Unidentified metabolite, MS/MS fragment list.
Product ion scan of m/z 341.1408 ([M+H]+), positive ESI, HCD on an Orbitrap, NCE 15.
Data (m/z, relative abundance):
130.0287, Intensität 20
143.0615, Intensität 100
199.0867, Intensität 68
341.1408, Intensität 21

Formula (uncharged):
C18H17FN4O2
Identify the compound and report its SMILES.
CCc1ncnc(OC2CCN(C(=O)c3cccc(C#N)c3)C2)c1F
